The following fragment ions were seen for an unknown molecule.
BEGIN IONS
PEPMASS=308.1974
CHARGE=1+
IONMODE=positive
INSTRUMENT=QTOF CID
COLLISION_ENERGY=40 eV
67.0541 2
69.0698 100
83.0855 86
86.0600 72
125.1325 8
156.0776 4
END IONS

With [M+H]+ as the ion type, we get M = 308.1974 - 1.0073 = 307.1901.
Formula: C16H25N3O3, +1.7 ppm, RDBE 6 (one of 14 candidates at 10 ppm).
Main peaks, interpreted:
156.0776 C6H10N3O2+, loss of C10H16O
125.1325 C9H17+, loss of C7H9N3O3
86.0600 C4H8NO+, loss of C12H18N2O2
83.0855 C6H11+, loss of C10H15N3O3
69.0698 C5H9+, loss of C11H17N3O3
Substructures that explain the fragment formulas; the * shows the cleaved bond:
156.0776 *N1CCOCC1c1ncon1
125.1325 *C(CC)CC1CCCC1
86.0600 *C1COCCN1*
83.0855 *CC1CCCC1
All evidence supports C16H25N3O3 with the connectivity CCC(CC1CCCC1)C(=O)N1CCOCC1c1ncon1.
